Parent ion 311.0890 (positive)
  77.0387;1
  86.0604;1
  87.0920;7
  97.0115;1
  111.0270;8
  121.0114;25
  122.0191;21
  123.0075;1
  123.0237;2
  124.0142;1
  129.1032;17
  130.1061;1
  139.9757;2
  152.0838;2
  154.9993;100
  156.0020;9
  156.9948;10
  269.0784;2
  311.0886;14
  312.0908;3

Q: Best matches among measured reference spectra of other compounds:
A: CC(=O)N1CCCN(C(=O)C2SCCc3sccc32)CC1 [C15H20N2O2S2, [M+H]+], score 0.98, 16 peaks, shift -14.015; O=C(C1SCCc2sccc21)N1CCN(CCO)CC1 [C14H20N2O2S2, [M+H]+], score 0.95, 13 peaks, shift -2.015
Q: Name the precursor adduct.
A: [M+H]+
Q: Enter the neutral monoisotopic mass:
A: 310.0810
Q: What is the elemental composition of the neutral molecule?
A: C14H18N2O2S2
Q: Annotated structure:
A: CC(=O)N1CCN(C(=O)C2SCCc3sccc32)CC1
Q: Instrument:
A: Bruker timsTOF Pro 2
Q: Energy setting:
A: stepped 20/40/60 eV
Q: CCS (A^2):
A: 168.9
